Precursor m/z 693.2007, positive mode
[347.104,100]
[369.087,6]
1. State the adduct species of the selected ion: [2M+H]+
2. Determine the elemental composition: C17H15FN2O5
3. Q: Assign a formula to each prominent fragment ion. 347.104 C17H16FN2O5+
4. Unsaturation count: 11
5. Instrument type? Bruker timsTOF Pro 2
6. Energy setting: 20 eV
7. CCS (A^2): 241.6
